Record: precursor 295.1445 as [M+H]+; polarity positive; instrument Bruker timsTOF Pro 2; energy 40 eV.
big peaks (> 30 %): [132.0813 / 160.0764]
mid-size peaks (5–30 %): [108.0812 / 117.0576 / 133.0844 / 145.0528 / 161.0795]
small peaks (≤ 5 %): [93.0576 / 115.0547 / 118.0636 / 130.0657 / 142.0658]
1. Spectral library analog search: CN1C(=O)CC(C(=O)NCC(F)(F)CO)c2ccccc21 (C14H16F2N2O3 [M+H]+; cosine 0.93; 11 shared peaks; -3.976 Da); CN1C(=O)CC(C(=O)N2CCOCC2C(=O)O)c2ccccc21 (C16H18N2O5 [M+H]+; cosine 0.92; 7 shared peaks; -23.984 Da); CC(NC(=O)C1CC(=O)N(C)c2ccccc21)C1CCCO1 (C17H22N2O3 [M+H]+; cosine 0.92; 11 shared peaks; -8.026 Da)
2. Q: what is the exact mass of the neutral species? 294.1368
3. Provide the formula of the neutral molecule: C18H18N2O2
4. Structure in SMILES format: CN(C(=O)C1CC(=O)N(C)c2ccccc21)c1ccccc1
